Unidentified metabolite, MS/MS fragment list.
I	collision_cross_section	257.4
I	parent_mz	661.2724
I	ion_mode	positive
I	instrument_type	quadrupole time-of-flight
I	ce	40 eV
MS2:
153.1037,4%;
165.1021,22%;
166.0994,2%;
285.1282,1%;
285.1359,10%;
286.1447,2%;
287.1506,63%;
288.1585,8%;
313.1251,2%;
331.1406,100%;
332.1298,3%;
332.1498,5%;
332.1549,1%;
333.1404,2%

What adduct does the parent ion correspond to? [2M+H]+. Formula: C16H18N4O4. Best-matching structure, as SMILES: CCc1n[nH]c(=O)c(CNC(=O)c2cc(C(=O)O)ccn2)c1CC.
